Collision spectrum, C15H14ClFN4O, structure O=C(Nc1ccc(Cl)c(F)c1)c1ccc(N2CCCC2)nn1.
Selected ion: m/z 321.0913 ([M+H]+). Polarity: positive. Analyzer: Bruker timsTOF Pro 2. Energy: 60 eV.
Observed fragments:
70.0653   5 / 77.0385   9 / 78.0340   8 / 79.0292   15 / 81.0449   13 / 91.0546   6 / 95.0607   17 / 108.0248   5 / 108.0562   5 / 109.0326   13 / 116.9905   48 / 120.0815   10 / 128.9903   5 / 144.0017   100
